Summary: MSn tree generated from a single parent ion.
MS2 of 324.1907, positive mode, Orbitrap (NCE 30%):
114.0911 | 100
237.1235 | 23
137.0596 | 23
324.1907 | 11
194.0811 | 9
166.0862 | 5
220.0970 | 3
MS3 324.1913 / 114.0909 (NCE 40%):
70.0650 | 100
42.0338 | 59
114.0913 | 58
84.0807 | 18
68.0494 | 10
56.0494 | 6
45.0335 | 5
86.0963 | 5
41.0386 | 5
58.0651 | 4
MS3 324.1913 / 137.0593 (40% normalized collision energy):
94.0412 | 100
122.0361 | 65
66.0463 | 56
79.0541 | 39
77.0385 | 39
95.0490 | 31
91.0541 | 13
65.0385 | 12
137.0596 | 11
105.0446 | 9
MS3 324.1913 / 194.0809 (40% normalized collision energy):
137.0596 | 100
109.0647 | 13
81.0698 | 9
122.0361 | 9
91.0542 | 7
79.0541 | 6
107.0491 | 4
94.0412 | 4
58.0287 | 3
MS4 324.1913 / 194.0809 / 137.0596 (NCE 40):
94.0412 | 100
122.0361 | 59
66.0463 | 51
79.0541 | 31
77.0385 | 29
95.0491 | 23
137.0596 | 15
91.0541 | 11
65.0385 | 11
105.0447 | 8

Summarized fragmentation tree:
C16H26N3O4+, minus C10H14N2O3 gives C6H12NO+
C16H26N3O4+, minus C8H17N3O2 gives C8H9O2+
C16H26N3O4+, minus C6H14N2O gives C10H12NO3+, minus C2H3NO gives C8H9O2+
ADDUCT: [M+H]+
FORMULA: C16H25N3O4
SMILES: COc1cccc(CNCCN2CCOCC2)c1OCC(N)=O
